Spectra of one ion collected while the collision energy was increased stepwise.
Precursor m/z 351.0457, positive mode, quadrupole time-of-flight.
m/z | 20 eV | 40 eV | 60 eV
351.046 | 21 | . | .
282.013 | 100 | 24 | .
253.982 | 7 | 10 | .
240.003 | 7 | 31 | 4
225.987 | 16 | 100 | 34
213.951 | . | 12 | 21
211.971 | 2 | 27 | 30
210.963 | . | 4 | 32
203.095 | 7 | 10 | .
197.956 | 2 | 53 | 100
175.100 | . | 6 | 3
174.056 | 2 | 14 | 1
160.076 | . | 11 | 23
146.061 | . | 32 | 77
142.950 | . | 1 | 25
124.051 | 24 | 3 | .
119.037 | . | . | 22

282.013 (C12H13BrNO2+) is most intense at low collision energy but is overtaken by 197.956 (C7H5BrNO+) at high collision energy.
Adduct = [M+H]+
Fragments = 282.013 C12H13BrNO2+; 240.003 C10H11BrNO+; 225.987 C9H9BrNO+; 213.951 C7H5BrNO2+; 211.971 C8H7BrNO+; 203.095 C10H11N4O+; 197.956 C7H5BrNO+; 174.056 C10H8NO2+
Formula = C14H15BrN4O2
Smiles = c1cn(CCC(=O)N2CC(C)Oc3ccc(Br)cc32)nn1
Name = 1-(6-bromo-2-methyl-3,4-dihydro-2H-1,4-benzoxazin-4-yl)-3-(1H-1,2,3-triazol-1-yl)propan-1-one
